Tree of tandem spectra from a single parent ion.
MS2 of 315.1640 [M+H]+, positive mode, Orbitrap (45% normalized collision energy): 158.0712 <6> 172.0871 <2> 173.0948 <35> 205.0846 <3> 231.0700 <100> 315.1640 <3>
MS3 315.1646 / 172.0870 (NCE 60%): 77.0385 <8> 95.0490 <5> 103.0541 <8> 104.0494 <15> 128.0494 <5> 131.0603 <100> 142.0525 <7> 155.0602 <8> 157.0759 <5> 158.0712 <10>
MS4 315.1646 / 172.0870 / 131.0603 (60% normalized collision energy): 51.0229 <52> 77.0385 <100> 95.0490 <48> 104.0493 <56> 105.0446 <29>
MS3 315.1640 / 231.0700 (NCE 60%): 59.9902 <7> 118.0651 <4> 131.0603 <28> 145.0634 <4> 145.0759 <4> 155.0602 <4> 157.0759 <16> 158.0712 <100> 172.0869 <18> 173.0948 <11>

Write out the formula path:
C17H23N4S+, minus C6H12 gives C11H11N4S+
{"formula": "C17H22N4S", "smiles": "CCCCCCSc1nnc2c(n1)[nH]c1ccc(CC)cc12"}
